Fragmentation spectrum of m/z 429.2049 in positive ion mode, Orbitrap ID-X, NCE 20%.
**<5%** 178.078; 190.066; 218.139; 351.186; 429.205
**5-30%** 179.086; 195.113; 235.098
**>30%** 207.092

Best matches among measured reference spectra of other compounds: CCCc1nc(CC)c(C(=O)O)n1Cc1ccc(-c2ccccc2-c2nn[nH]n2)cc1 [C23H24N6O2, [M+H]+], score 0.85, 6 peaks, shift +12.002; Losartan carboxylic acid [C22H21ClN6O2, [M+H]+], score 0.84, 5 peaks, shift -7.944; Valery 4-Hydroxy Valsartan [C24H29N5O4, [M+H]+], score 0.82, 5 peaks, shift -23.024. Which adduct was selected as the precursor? [M+H-H2O]+. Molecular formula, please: C24H26N6O3. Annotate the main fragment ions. 235.098 C14H11N4+; 207.092 C14H11N2+; 195.113 C10H15N2O2+. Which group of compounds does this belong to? Benzene and substituted derivatives / Biphenyls and derivatives. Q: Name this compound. Olmesartan. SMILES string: CCCc1nc(C(C)(C)O)c(C(=O)O)n1Cc1ccc(-c2ccccc2-c2nn[nH]n2)cc1.
